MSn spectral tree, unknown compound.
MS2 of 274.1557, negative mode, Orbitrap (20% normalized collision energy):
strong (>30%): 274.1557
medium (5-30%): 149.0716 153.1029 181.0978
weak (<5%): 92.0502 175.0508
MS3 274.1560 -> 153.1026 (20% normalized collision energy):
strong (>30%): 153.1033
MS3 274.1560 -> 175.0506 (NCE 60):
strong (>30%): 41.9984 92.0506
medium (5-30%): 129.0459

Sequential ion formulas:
C15H20N3O2- -(C7H7NO)-> C8H13N2O-
C15H20N3O2- -(C6H13N)-> C9H7N2O2-
Precursor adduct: [M-H]-
So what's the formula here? C15H21N3O2
Top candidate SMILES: Cc1ncccc1C(=O)NCC(=O)NC1CCCCC1
